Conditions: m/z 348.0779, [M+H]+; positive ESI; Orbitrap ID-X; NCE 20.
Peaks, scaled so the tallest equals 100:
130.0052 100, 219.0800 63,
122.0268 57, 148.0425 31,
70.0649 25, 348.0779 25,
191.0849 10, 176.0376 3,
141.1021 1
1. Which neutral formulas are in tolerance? C13H18ClN3O4S (-0.1 ppm), C11H20ClF2N3OS2 (+0.5 ppm), C17H12F3N3S (+0.6 ppm), C10H16ClF2N3O6 (+3.0 ppm); 53 CHNOPSFCl formulas within 5 ppm
2. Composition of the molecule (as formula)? C13H18ClN3O4S
3. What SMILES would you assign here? c1(OC2CCN(C(=O)CN(C)S(C)(=O)=O)C2)ccncc1Cl
